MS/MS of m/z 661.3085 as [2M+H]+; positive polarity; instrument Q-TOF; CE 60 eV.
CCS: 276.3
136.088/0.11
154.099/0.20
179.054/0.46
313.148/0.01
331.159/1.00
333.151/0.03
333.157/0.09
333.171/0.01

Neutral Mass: 330.1514
Formula: C17H22N4OS
Fragments: 331.159 C17H23N4OS+, 179.054 C10H11OS+, 136.088 C7H10N3+
Smiles: Cc1nnc2n1CC(NC(=O)c1cc3c(s1)CCCCC3)CC2
